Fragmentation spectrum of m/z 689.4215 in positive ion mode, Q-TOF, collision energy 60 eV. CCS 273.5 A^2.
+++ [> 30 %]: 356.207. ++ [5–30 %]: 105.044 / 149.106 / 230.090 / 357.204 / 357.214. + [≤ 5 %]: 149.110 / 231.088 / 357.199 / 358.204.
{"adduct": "[2M+Na]+", "formula": "C17H27N5O2", "fragments": "230.090 C10H13N3NaO2+, 149.106 C7H14N2Na+, 105.044 C6H5N2+", "smiles": "CC(C)C(NC(=O)N1CCN(C2CC2)CC1)c1nc(C2CC2)no1"}
